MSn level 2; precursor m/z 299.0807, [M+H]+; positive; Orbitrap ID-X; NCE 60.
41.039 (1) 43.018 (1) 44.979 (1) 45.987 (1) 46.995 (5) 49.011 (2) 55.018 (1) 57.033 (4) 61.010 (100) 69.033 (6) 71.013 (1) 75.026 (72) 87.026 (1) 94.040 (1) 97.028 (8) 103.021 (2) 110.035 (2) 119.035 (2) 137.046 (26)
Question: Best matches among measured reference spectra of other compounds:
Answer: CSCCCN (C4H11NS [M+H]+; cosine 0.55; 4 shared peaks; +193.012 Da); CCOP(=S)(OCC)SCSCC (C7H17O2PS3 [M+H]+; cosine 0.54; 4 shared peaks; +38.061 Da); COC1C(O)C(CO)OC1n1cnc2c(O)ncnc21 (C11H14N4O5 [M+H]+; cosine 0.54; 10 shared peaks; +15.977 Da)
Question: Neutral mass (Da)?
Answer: 298.0736
Question: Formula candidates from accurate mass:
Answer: C11H14N4O4S (-0.5 ppm), C11H20ClFN2S2 (-2.1 ppm), C19H10N2O2 (-2.7 ppm), C10H18O8S (+4.0 ppm); 26 CHNOPSFCl formulas within 5 ppm
Question: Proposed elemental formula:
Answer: C11H14N4O4S
Question: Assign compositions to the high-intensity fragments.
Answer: 137.046 C5H5N4O+, 75.026 C3H7S+, 61.010 C2H5S+
Question: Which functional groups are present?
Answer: alcohol; thioether; imidazole; pyrimidine
Question: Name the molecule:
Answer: 5'-Methylthioinosine
Question: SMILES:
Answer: c12ncn(C3OC(CSC)C(O)C3O)c1[nH]cnc2=O
